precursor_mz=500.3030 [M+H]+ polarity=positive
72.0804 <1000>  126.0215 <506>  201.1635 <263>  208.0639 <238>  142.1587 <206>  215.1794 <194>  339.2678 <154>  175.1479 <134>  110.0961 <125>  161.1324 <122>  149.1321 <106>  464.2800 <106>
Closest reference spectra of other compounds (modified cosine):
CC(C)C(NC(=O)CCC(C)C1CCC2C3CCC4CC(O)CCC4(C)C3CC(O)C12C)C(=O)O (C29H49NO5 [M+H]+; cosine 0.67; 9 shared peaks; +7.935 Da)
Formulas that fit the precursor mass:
C30H37N5O2 (+2.0 ppm), C26H45NO6S (-2.1 ppm), C21H40F3N5O5 (-4.9 ppm); 52 CHNOPSFCl formulas within 5 ppm
What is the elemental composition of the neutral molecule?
C26H45NO6S
Product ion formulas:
339.2678 C24H35O+; 215.1794 C16H23+; 208.0639 C7H14NO4S+; 201.1635 C15H21+; 175.1479 C13H19+; 142.1587 C9H20N+; 126.0215 C2H8NO3S+; 72.0804 C4H10N+
Index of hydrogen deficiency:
5
Q: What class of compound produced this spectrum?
Bile acids, alcohols and derivatives
Top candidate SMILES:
CC12CCC(O)CC1CC(O)C1C2CCC2(C)C(C(C)CCC(=O)NCCS(=O)(=O)O)CCC12
Has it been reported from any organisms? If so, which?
Homo sapiens
Instrument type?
Orbitrap ID-X
Collision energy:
NCE 30%
